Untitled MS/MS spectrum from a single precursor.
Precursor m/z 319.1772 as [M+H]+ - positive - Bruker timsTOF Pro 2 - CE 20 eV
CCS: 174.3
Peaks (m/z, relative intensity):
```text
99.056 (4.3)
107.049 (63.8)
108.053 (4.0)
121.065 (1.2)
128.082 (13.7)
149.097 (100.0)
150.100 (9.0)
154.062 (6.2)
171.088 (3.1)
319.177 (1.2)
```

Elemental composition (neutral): C16H22N4O3. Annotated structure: Cc1noc(CCNC(=O)NCc2ccccc2OC(C)C)n1.
